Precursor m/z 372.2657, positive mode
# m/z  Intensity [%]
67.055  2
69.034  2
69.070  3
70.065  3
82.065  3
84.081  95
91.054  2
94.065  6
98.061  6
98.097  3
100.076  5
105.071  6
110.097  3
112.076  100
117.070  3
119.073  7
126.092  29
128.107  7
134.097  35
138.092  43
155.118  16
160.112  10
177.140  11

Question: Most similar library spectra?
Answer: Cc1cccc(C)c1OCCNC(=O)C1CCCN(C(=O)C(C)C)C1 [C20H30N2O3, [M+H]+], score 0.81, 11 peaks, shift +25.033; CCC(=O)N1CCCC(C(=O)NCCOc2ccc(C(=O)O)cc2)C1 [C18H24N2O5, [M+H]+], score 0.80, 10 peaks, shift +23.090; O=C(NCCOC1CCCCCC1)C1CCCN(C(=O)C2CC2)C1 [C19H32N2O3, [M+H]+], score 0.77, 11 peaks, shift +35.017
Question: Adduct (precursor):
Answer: [M+H]+
Question: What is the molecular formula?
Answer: C22H33N3O2
Question: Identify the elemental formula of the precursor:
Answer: C22H34N3O2+
Question: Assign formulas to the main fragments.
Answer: 138.092 C8H12NO+, 134.097 C9H12N+, 126.092 C7H12NO+, 112.076 C6H10NO+, 84.081 C5H10N+
Question: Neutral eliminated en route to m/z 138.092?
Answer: C14H22N2O
Question: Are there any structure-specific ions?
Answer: 84.081 = tetrahydropyridinium (piperidine type)
Question: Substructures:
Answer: amide; tertiary amine; benzene ring; piperidine; piperazine
Question: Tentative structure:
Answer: CCC(C)C(=O)N1CCCC(C(=O)N2CCN(C)CC2c2ccccc2)C1
Question: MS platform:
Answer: Bruker timsTOF Pro 2
Question: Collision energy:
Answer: 60 eV
Question: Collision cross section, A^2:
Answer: 188.7
